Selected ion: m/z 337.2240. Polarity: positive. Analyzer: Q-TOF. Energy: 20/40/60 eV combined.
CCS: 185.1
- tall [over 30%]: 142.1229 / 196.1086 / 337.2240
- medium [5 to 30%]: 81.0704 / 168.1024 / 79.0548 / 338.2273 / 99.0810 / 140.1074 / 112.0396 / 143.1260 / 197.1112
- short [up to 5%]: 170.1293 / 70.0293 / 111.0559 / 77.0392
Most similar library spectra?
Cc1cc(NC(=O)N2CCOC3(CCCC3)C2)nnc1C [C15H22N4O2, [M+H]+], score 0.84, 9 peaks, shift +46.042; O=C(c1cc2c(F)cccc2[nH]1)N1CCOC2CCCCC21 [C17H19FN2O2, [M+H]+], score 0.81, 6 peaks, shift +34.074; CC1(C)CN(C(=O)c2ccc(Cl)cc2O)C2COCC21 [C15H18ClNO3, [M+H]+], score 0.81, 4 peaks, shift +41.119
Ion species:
[M+H]+
Formulas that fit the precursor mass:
C14H29FN4O4 (-1.7 ppm), C17H28N4O3 (+1.7 ppm), C16H33ClN2O3 (-3.7 ppm); 19 CHNOPSFCl formulas within 10 ppm
Composition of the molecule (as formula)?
C17H28N4O3
For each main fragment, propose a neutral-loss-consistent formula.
196.1086 C9H14N3O2+; 168.1024 C9H14NO2+; 142.1229 C8H16NO+; 140.1074 C8H14NO+; 112.0396 C5H6NO2+; 99.0810 C6H11O+; 81.0704 C6H9+; 79.0548 C6H7+
Compound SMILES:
CC(C)c1noc(CCCNC(=O)N2CCOC3(CCCC3)C2)n1
